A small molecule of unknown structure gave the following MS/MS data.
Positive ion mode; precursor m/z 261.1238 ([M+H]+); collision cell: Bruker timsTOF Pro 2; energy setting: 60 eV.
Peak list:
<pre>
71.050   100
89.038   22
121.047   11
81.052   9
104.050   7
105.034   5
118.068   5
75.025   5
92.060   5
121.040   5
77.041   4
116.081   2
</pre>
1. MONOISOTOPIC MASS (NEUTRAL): 260.1161
2. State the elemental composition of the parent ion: C14H17N2O3+
3. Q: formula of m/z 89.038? C7H5+
4. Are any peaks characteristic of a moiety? 77.041 = phenyl
5. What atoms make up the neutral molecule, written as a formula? C14H16N2O3
6. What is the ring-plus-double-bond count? 8
7. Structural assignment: COCc1cccc(-c2noc(C3CCCO3)n2)c1
8. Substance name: 3-[3-(methoxymethyl)phenyl]-5-(oxolan-2-yl)-1,2,4-oxadiazole
